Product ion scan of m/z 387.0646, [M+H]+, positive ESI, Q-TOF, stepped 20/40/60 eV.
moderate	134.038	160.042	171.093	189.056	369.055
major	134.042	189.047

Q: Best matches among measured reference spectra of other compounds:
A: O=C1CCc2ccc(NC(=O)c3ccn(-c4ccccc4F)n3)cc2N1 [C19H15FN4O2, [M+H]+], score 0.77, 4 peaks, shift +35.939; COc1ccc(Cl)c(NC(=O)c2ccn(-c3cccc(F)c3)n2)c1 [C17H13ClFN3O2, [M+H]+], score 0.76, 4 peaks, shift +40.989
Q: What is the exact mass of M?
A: 386.0582
Q: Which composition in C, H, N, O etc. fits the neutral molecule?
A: C18H12ClFN4O3
Q: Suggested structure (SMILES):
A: O=C1COc2cc(NC(=O)c3ccn(-c4ccccc4F)n3)c(Cl)cc2N1
